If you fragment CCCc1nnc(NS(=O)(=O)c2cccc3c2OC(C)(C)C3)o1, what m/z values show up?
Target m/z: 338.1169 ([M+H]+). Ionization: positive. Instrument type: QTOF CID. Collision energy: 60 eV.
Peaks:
- major: 91.054 [C7H7+] / 117.070 [C9H9+] / 131.049 [C9H7O+]
- moderate: 77.039 [C6H5+] / 103.055 [C8H7+] / 104.062 [C8H8+] / 107.049 [C7H7O+] / 111.056 [C5H7N2O+] / 115.055 [C9H7+] / 119.086 [C9H11+] / 132.057 / 145.065 [C10H9O+]
Collision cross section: 175.1
